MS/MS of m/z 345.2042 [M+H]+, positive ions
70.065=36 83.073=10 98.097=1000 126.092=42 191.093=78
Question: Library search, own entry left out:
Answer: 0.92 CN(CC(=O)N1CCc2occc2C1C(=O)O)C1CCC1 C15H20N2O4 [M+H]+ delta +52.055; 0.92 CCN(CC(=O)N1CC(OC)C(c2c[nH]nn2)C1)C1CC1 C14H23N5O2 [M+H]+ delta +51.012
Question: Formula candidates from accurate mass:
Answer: C9H26ClFN10O (+1.6 ppm), C17H24N6O2 (+2.5 ppm), C14H28ClF3N4 (+4.3 ppm), C22H26F2O (+5.1 ppm); 38 CHNOPSFCl formulas within 10 ppm
Question: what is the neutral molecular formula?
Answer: C17H24N6O2
Question: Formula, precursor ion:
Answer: C17H25N6O2+
Question: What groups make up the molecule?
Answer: amide; tertiary amine; imidazole
Question: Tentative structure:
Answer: CCN(CC(=O)N1CC(C)(c2nnc(-c3cn(C)cn3)o2)C1)C1CC1
Question: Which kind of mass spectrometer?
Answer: Bruker timsTOF Pro 2
Question: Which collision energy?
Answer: 40 eV
Question: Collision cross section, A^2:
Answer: 185.8
